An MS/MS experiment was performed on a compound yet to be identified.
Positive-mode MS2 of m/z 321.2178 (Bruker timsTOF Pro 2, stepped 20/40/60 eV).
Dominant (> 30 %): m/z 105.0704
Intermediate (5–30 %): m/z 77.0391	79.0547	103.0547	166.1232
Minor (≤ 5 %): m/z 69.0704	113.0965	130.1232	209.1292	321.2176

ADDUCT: [M+H]+
FORMULA: C18H28N2O3
SMILES: CC1CC(NC(=O)N(CCO)Cc2ccc(C)cc2)CC(C)O1
